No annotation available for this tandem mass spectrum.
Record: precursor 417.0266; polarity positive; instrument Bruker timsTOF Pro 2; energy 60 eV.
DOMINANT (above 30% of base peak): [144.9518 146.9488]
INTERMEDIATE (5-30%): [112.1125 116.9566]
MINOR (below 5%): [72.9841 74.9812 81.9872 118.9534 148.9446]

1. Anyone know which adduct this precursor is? [M+H]+
2. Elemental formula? C17H18Cl2N2O2S2
3. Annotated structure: O=C(NCCC1CCN(C(=O)c2sccc2Cl)CC1)c1sccc1Cl
4. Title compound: 3-chloro-N-{2-[1-(3-chlorothiophene-2-carbonyl)piperidin-4-yl]ethyl}thiophene-2-carboxamide
